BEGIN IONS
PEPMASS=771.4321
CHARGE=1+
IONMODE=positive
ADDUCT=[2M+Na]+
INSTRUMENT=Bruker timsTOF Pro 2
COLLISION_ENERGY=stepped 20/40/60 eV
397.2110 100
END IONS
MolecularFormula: C21H30N2O4.
